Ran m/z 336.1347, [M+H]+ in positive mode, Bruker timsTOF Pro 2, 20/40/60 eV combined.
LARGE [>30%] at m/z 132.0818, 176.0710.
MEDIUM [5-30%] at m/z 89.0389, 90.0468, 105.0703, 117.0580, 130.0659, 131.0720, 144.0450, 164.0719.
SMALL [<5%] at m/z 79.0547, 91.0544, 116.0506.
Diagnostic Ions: 91.0544 = benzyl/tropylium
Formula: C19H17N3O3
Rdbe: 13
Smiles: c1cc(CNC(=O)c2cc3ccccc3[nH]2)ccc1N1CCOC1=O
